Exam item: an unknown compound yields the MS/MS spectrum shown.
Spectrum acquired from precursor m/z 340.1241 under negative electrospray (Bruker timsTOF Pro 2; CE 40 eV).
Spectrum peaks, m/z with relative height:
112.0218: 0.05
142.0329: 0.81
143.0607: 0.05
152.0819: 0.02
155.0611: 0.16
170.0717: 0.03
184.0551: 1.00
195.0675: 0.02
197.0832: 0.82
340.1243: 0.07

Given [M-H]-, one obtains M = 340.1241 + 1.0073 = 341.1314 Da.
Elemental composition C17H19N5OS (+1.0 ppm, RDBE 11), picked from 54 formulas within 10 ppm.
Given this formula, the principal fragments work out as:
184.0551 C7H10N3OS-, loss of C10H8N2
155.0611 C10H7N2-, loss of C7H11N3OS
143.0607 C9H7N2-, loss of C8H11N3OS
Observed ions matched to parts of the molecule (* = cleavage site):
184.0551 *Nc1nc(C2CCOCC2)ns1
155.0611 *Cc1ccccc1-c1ncc[nH]1
143.0607 *c1ccccc1-c1ncc[nH]1
So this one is N-{[2-(1H-imidazol-2-yl)phenyl]methyl}-3-(oxan-4-yl)-1,2,4-thiadiazol-5-amine, C17H19N5OS, with SMILES c1ccc(-c2ncc[nH]2)c(CNc2nc(C3CCOCC3)ns2)c1.
